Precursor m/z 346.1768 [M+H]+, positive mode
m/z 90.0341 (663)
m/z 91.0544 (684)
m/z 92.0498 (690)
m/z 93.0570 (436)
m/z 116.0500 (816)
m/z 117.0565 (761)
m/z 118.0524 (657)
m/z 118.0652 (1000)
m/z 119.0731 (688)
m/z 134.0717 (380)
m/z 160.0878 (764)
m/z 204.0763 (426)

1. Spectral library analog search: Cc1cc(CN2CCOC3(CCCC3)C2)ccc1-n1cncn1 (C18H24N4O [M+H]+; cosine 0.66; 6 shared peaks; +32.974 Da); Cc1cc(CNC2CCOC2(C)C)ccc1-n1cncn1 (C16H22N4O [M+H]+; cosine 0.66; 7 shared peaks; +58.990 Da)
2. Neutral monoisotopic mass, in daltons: 345.1689
3. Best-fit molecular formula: C18H23N3O4
4. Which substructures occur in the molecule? amide; benzene ring
5. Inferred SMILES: CC1CCCC(OC(C)C(=O)Nc2cccc(-c3noc(=O)[nH]3)c2)C1
6. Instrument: Bruker timsTOF Pro 2
7. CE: 60 eV
8. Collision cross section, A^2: 203.0
